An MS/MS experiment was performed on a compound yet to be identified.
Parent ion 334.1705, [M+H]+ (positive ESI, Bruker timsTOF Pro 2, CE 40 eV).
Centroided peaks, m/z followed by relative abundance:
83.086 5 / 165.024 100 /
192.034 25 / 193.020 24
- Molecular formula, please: C16H23N5OS
- Predicted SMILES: CCC1CCC(CNC(=O)Cc2csc(-c3nnc[nH]3)n2)CC1
- Molecule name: N-[(4-ethylcyclohexyl)methyl]-2-[2-(4H-1,2,4-triazol-3-yl)-1,3-thiazol-4-yl]acetamide
